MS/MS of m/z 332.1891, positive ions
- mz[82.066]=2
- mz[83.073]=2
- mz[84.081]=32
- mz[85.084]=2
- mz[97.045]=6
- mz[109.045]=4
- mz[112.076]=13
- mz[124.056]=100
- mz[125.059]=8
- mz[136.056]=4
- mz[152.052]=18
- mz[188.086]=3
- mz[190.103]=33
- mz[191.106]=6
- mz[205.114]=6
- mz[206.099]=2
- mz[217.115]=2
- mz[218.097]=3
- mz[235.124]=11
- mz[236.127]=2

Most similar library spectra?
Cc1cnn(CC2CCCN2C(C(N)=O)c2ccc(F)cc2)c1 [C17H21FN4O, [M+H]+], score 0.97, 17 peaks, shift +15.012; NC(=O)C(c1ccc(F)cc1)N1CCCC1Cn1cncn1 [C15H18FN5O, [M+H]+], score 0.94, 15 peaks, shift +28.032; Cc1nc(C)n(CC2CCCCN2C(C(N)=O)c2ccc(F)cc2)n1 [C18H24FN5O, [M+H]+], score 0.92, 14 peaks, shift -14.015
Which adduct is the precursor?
[M+H]+
Which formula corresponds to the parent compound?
C17H22FN5O
Class-specific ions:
109.045 = fluorobenzyl
Give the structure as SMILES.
Cc1nc(C)n(CC2CCCN2C(C(N)=O)c2ccc(F)cc2)n1
MS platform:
Bruker timsTOF Pro 2
Which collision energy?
40 eV
CCS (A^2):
174.4
